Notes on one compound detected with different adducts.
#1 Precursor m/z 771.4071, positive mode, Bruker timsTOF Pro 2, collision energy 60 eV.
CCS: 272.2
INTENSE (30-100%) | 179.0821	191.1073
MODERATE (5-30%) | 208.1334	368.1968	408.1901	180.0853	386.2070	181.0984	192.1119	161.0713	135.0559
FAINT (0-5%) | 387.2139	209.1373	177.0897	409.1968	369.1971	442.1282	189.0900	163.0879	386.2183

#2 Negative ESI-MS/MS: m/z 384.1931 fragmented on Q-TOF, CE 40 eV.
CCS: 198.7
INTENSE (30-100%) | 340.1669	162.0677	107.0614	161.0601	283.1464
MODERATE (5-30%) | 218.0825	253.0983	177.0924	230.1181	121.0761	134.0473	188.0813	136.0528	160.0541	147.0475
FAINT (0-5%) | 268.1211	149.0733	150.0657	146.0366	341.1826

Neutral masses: 385.1999 from 771.4071 as [2M+H]+, 385.2004 from 384.1931 as [M-H]-.
formula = C21H27N3O4
fragments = from the [2M+H]+ precursor, 386.2070 C21H28N3O4+; 368.1968 C21H26N3O3+; 208.1334 C12H18NO2+; 191.1073 C12H15O2+; 179.0821 C9H11N2O2+
smiles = c1c(OC)cc(CC2CN(C(=O)c3n[nH]c4c3CC(C)OC4C)C2)cc1OC
